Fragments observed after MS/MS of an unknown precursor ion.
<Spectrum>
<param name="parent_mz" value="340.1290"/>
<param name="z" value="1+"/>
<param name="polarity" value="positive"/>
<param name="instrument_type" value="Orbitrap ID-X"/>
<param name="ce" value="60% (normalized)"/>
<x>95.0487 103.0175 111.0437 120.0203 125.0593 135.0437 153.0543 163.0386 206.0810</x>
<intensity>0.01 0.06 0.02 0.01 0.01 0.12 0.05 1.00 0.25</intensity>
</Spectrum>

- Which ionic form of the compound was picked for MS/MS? [M+H]+
- Which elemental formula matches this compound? C18H17N3O4
- 2D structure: COC(=O)c1ccc(C(=O)NCCn2cc(-c3ccco3)cn2)cc1
